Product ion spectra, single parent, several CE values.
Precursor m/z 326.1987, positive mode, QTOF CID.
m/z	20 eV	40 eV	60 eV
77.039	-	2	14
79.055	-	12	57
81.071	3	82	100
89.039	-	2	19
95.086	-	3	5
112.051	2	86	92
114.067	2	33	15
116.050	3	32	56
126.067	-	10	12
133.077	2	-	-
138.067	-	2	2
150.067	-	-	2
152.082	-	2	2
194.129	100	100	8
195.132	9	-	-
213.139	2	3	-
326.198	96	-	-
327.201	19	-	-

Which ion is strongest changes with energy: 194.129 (C10H16N3O+) at the low end, 81.071 (C6H9+) at the high end.
Question: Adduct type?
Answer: [M+H]+
Question: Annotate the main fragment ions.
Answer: 194.129 C10H16N3O+; 126.067 C5H8N3O+; 116.050 C8H6N+; 114.067 C4H8N3O+; 112.051 C4H6N3O+; 89.039 C7H5+; 81.071 C6H9+; 79.055 C6H7+
Question: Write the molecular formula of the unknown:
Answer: C18H23N5O
Question: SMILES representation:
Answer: Cn1c(CC2CCCCC2NCc2ccc(C#N)cc2)n[nH]c1=O
